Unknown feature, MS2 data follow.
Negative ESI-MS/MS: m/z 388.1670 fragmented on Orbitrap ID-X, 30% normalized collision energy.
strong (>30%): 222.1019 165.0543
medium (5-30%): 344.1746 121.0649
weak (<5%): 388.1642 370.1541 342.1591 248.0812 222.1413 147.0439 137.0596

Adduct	[M-H]-
Formula	C23H23N3O3
Rdbe	14
Smiles	CC1=CCC(C(=O)O)C(C(=O)Nc2ccc(-c3cn4cccc(C)c4n3)cc2)C1
